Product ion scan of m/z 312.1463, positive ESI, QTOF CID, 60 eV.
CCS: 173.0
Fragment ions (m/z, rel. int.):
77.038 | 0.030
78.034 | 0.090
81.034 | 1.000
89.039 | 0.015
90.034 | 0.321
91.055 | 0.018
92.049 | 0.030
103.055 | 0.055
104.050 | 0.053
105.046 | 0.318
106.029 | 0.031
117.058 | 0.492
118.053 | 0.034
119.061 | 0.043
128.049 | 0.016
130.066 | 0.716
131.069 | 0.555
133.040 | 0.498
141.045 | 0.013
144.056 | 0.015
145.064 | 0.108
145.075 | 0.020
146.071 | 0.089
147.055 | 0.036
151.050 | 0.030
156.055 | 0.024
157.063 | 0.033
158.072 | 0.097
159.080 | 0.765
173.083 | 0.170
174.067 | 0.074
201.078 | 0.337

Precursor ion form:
[M+H]+
MolecularFormula:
C16H17N5O2
Candidate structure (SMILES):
CN(Cc1ccco1)C(=O)NCc1ccnc(-n2cccn2)c1
Can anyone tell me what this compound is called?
3-[(furan-2-yl)methyl]-3-methyl-1-{[2-(1H-pyrazol-1-yl)pyridin-4-yl]methyl}urea
